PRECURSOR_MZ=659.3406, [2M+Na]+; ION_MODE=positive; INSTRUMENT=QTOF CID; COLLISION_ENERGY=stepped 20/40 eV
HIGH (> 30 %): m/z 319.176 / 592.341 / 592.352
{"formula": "C18H23FN2O2"}
